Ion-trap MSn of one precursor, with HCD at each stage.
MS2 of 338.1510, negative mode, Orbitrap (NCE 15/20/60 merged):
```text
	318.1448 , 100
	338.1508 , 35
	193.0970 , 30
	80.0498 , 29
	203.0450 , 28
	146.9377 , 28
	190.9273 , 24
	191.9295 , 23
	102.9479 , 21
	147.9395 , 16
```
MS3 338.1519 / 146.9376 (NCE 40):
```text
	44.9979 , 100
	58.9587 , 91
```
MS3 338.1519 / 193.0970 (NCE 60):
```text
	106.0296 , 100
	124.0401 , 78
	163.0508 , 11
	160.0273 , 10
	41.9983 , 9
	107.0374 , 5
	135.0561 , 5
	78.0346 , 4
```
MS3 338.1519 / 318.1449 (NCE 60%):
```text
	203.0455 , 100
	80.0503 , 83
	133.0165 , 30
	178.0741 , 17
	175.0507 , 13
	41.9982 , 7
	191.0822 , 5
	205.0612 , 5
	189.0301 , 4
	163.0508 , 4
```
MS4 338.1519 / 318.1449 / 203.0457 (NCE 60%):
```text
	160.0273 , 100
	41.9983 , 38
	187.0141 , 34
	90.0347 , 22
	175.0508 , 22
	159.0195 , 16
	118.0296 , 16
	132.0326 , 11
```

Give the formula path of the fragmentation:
C16H21FN3O4-, minus C6H8FNO2 gives C10H13N2O2-
C16H21FN3O4-, minus FH gives C16H20N3O4-, minus C6H13NO gives C10H7N2O3-
Question: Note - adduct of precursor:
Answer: [M-H]-
Question: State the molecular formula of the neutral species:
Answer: C16H22FN3O4
Question: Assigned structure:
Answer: COc1cc(C(=O)N(C)C)ccc1NC(=O)N1CCC(F)(CO)C1
